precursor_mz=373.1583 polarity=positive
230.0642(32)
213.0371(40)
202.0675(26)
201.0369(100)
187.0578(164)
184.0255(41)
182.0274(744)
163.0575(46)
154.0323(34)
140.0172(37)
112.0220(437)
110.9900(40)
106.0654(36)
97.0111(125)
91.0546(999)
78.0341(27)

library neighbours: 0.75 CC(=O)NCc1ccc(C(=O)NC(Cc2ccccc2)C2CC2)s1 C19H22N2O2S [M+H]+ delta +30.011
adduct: [M+H]+
candidate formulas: C20H24N2O3S (+0.7 ppm), C14H27Cl2FN4O2 (+4.1 ppm), C16H23F2N4O2P (-4.4 ppm), C10H19F3N8O4 (+7.8 ppm); 94 CHNOPSFCl formulas within 10 ppm
formula: C20H24N2O3S
precursor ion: C20H25N2O3S+
fragments: 182.0274 C8H8NO2S+; 112.0220 C5H6NS+; 91.0546 C7H7+
groups: amide; alcohol; benzene ring; thiophene
smiles: CC(=O)NCc1ccc(C(=O)N(Cc2ccccc2)CC2(CO)CC2)s1
instrument: Bruker timsTOF Pro 2
collision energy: 40 eV
ccs: 191.3
